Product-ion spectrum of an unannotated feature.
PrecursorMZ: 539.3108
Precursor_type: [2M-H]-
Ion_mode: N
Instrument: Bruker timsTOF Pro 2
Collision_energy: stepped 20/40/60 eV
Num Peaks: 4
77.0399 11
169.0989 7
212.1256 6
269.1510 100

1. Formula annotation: C13H22N2O4
2. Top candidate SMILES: CNC(=O)C1CCCN1C(=O)CC(C)(C)CC(=O)O
